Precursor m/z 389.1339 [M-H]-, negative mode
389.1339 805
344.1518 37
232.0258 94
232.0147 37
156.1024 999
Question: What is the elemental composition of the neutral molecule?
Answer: C20H23FN2O3S
Question: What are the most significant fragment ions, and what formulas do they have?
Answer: 156.1024 C8H14NO2-
Question: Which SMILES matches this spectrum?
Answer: O=C(O)CCC1CCCN(C(=O)Cc2csc(Cc3ccc(F)cc3)n2)C1
Question: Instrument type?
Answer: Bruker timsTOF Pro 2
Question: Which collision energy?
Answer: stepped 20/40/60 eV
Question: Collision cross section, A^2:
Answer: 197.9
